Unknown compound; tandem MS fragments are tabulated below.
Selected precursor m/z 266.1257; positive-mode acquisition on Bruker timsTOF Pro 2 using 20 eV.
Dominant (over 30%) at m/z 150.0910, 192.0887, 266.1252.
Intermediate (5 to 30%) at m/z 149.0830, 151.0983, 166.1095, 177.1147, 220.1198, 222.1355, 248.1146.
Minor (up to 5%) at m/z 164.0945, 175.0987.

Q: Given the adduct [M+H]+, what is the neutral mass? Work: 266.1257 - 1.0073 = 265.1184 Da.
The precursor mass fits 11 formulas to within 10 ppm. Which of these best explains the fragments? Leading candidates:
C11H15N5O3 +3.5 ppm, 67%
C9H17F2N5S +4.3 ppm, 10%
C11H23NO2S2 +5.3 ppm, 15%
C9H12FN9 -5.8 ppm, 10%
C11H15N5O3 explains m/z 164.0945 as C7H10N5+, a fragment for which C11H23NO2S2 has no subformula.
Top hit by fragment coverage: C11H15N5O3 [+3.5 ppm, RDBE 7]
Peak-by-peak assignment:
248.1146 C11H14N5O2+, loss of water (H2O)
222.1355 C10H16N5O+, loss of carbon dioxide (CO2)
192.0887 C8H10N5O+, loss of C3H6O2 (methyl acetate or propionic acid)
151.0983 C7H11N4+, loss of C4H5NO3
149.0830 C7H9N4+, loss of C4H7NO3
Observed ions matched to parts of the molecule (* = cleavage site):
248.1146 *C(=O)C(C)C(=O)Nc1n[nH]c2c1c(CC)nn2C
222.1355 *C(C)C(=O)Nc1n[nH]c2c1c(CC)nn2C
192.0887 *C(=O)Nc1n[nH]c2c1c(CC)nn2C
151.0983 *c1n[nH]c2c1c(CC)nn2C
Taken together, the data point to CCc1nn(C)c2[nH]nc(NC(=O)C(C)C(=O)O)c12 (C11H15N5O3).
